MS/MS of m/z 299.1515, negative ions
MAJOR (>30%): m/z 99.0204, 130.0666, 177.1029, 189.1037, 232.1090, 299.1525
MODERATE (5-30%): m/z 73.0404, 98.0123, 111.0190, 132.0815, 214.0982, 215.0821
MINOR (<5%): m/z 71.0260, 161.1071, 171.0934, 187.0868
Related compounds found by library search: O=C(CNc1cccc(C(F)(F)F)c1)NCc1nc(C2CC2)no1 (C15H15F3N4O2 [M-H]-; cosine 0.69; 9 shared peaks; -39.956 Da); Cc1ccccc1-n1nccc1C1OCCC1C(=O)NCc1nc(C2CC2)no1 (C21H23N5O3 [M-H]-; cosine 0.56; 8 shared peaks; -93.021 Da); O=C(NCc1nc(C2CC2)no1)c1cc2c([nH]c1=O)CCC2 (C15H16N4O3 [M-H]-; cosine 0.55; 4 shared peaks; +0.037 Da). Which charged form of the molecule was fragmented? [M-H]-. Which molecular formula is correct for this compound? C16H20N4O2. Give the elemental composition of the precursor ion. C16H19N4O2-. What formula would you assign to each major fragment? 189.1037 C11H13N2O-, 177.1029 C10H13N2O-, 130.0666 C9H8N-. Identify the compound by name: N-[(3-cyclopropyl-1,2,4-oxadiazol-5-yl)methyl]-2-[(2,6-dimethylphenyl)amino]acetamide. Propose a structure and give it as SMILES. Cc1cccc(C)c1NCC(=O)NCc1nc(C2CC2)no1. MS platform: Bruker timsTOF Pro 2. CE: stepped 20/40/60 eV. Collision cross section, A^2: 179.9.
